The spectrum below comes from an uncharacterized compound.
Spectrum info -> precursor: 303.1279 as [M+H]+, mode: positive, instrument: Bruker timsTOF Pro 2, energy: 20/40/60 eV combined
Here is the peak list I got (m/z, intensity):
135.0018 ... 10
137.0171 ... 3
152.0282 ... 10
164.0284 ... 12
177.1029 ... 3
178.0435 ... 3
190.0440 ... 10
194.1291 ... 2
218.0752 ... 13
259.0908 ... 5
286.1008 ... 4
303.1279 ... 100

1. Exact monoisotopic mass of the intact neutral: 302.1201
2. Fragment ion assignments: 218.0752 C11H12N3S+; 190.0440 C9H8N3S+; 164.0284 C7H6N3S+; 152.0282 C6H6N3S+; 135.0018 C6H3N2S+
3. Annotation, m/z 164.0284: C7H6N3S+
4. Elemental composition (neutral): C15H18N4OS
5. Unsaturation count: 9
6. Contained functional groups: lactam, aniline nitrogen, piperidine, thiophene, pyrimidine
7. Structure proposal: O=C1CC(C2CCCCN2c2ncnc3sccc23)CN1
